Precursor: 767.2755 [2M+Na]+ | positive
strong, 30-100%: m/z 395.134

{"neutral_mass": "372.1434", "formula": "C18H20N4O5", "precursor_ion": "C36H40N8NaO10+", "instrument": "Bruker timsTOF Pro 2", "collision_energy": "20 eV", "ccs": "288.6"}
